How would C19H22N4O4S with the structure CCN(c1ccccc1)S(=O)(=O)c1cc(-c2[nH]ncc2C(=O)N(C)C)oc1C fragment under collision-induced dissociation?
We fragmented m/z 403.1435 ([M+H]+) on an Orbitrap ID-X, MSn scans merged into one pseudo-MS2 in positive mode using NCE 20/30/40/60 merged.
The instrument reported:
51.023 21 C4H3+
53.039 2 C4H5+
77.038 26 C6H5+
78.046 4 C6H6+
79.054 11 C6H7+
95.049 26
105.045 7
106.065 100 C7H8N+
118.052 3 C7H6N2+
120.081 8 C8H10N+
121.088 49 C8H11N+
136.075 2
137.083 3
145.039 4 C8H5N2O+
146.047 3 C8H6N2O+
174.042 3 C9H6N2O2+
358.085 12 C17H16N3O4S+
403.143 3 C19H23N4O4S+
